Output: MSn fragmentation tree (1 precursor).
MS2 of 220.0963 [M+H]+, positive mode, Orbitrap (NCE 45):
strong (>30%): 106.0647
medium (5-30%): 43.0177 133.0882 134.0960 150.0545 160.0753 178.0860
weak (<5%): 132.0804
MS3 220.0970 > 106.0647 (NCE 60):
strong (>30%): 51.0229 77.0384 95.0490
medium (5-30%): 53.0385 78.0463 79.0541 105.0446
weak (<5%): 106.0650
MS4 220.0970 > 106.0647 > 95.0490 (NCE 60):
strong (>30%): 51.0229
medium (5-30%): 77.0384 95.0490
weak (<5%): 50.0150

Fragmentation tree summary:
C12H14NO3+ -(C5H6O3)-> C7H8N+
Formula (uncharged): C12H13NO3
What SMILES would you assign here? CC(=O)N1CCCc2cc(C(=O)O)ccc21
What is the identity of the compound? 1-acetyl-1,2,3,4-tetrahydroquinoline-6-carboxylic acid
